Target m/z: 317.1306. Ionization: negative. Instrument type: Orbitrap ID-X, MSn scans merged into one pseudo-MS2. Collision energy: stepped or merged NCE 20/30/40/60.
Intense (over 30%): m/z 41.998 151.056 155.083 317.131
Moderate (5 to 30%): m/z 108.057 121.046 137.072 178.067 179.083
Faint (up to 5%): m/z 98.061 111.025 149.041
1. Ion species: [M-H]-
2. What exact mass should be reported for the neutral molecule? 318.1380
3. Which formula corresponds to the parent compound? C17H19FN2O3
4. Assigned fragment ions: 178.067 C10H9FNO-; 155.083 C7H11N2O2-; 151.056 C9H8FO-; 121.046 C8H6F-; 41.998 CNO-
5. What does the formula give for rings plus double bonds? 9
6. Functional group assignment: amide; lactam; benzene ring; furan; aryl fluoride
7. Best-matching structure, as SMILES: CN1CCC(C(=O)NCc2oc3ccc(F)cc3c2C)CC1=O
